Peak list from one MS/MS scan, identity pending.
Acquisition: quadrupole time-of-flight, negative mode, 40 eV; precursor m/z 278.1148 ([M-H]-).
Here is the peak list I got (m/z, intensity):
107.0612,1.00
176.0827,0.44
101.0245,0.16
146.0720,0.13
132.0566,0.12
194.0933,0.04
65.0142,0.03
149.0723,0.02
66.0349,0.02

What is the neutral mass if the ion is [M-H]-? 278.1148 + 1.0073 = 279.1221 Da.
Within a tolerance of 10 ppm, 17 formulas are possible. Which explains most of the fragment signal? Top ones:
C13H17N3O4 +0.6 ppm, 100%
C11H22NO5P -5.3 ppm, 92%
C11H14FN7O -8.3 ppm, 92%
With C13H17N3O4, the peak at m/z 65.0142 becomes C3HN2-; with C11H22NO5P it stays unassigned.
C13H17N3O4 explains the most fragment signal, so it is taken as the formula (+0.6 ppm, 7 rings plus double bonds).
Reading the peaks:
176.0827 C9H10N3O-, loss of C4H6O3
146.0720 C8H8N3-, loss of C5H8O4
132.0566 C7H6N3-, loss of C6H10O4
107.0612 C6H7N2-, loss of C7H9NO4
101.0245 C4H5O3-, loss of C9H11N3O
Product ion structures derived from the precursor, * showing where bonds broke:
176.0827 *CCN(*)C(=O)c1cc(C2CC2)[nH]n1
107.0612 *c1cc(C2CC2)[nH]n1
101.0245 *OCC(*)CC(=O)O
Pretty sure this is 2-[4-(5-cyclopropyl-1H-pyrazole-3-carbonyl)morpholin-3-yl]acetic acid, C13H17N3O4, SMILES O=C(O)CC1COCCN1C(=O)c1cc(C2CC2)[nH]n1.
